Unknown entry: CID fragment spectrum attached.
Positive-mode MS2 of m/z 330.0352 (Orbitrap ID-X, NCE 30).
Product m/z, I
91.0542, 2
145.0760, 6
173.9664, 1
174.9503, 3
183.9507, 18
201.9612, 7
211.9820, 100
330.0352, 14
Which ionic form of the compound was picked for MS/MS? [M+H]+. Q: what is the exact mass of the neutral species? 329.0276. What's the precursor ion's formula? C14H13BrN5+. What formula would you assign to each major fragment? 211.9820 C7H7BrN3+, 183.9507 C5H3BrN3+, 145.0760 C9H9N2+. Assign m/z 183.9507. C5H3BrN3+. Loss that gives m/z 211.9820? C7H6N2. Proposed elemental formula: C14H12BrN5. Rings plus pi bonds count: 11. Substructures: aniline nitrogen, benzene ring, imidazole, pyrimidine, aryl bromide. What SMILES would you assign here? c1ccc2c(c1)ncn2C1CN(c2ncc(Br)cn2)C1.
